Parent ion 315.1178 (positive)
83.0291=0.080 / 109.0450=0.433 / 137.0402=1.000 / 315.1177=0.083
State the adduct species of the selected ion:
[M+H]+
Formulas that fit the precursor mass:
C12H13F3N6O (+0.7 ppm), C14H19FN2O3S (+1.5 ppm), C13H24ClFO3S (-4.3 ppm), C11H17F3N2O5 (+5.0 ppm), C17H18N2O2S (+5.2 ppm); 50 CHNOPSFCl formulas within 10 ppm
Formula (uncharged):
C14H19FN2O3S
Structural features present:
amide; sulfonamide; benzene ring; piperazine; aryl fluoride
Suggested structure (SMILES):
Cc1cc(C(=O)N2CCN(S(C)(=O)=O)C(C)C2)ccc1F
MS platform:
Bruker timsTOF Pro 2
Collision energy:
20/40/60 eV combined
Collision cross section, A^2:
166.1
